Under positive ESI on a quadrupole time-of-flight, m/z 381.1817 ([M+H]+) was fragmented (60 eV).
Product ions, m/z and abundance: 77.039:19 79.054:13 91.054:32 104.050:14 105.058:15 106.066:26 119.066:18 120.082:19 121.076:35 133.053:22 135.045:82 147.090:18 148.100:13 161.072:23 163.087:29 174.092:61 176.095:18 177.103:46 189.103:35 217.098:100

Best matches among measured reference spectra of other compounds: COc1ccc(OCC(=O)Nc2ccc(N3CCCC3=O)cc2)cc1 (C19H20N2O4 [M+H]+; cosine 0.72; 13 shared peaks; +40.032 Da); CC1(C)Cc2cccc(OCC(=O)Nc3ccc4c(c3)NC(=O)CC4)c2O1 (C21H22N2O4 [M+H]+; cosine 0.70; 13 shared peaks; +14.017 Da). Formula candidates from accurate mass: C19H31ClF2OS (-2.1 ppm), C22H24N2O4 (+2.1 ppm), C14H29ClN6O2S (-4.5 ppm), C12H26Cl2N10 (+6.6 ppm), C13H23F3N8S (+6.8 ppm); 84 CHNOPSFCl formulas within 10 ppm. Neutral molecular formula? C22H24N2O4. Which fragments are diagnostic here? 91.054 = benzyl/tropylium; 77.039 = phenyl. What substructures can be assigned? amide; lactam; benzene ring. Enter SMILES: CC1(C)Cc2cccc(OCC(=O)Nc3ccc(N4CCCC4=O)cc3)c2O1.
